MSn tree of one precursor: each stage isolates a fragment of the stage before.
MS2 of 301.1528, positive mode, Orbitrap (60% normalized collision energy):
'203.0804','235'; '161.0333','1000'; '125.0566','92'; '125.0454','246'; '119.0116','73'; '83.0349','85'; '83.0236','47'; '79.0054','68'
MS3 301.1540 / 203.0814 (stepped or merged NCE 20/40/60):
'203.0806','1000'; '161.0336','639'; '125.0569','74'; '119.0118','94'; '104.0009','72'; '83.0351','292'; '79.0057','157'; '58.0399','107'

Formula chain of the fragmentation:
C12H22ClN6O+, minus C6H10O gives C6H12ClN6+
{"adduct": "[M+H]+", "formula": "C12H21ClN6O", "smiles": "CCCCN(NC(C)=O)c1nc(Cl)nc(NC(C)C)n1", "name": "Acetic acid N'-butyl-N'-(4-chloro-6-isopropylamino-[1,3,5]triazin-2-yl)-hydrazide"}
